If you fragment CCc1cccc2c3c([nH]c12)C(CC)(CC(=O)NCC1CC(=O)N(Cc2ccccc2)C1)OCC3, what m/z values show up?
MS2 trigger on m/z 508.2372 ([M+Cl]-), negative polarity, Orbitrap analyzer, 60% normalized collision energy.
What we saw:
> 30 %: [212.143,242.153]
5–30 %: [238.122]
≤ 5 %: [197.120,224.142,185.083,58.029]
